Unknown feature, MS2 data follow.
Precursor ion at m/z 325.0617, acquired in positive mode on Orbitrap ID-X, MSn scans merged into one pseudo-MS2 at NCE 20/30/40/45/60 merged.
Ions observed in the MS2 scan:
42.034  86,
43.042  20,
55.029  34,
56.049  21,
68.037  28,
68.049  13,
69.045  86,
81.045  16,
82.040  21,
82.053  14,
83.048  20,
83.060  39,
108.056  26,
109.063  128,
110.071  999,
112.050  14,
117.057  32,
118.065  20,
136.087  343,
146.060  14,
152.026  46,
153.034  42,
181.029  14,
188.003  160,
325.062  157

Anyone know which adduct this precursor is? [M+H]+
Give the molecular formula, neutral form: C14H14Cl2N4O
Putative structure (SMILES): c1(Cl)ccc(Cl)cc1NC(=O)C(C)N1CCn2ccnc21
